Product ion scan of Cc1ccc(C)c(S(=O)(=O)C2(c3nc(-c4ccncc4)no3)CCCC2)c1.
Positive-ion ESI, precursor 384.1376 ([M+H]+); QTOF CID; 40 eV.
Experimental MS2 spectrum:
        mass    INTENSITY        label
    105.0452          296      C6H5N2+
    120.0562           20      C6H6N3+
    121.0406           23
    159.0801           52
    187.0745          999
    214.0984          467   C12H12N3O+
    215.1057          698
CCS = 197.5
